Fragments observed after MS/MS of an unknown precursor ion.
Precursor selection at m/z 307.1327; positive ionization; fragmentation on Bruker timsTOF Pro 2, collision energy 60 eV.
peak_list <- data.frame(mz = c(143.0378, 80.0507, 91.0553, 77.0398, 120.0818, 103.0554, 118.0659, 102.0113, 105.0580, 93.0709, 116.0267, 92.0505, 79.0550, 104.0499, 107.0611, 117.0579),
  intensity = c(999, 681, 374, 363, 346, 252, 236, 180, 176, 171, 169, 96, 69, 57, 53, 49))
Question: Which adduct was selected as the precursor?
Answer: [M+H]+
Question: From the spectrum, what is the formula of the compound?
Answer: C15H19ClN4O
Question: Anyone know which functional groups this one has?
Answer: amide; pyrrolidine; pyrazole; aryl chloride
Question: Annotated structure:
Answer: C(=O)(Cn1nc(C)c(Cl)c1C)N1CCCC1c1ccc[nH]1
Question: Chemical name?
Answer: 2-(4-chloro-3,5-dimethyl-1H-pyrazol-1-yl)-1-[2-(1H-pyrrol-2-yl)pyrrolidin-1-yl]ethan-1-one
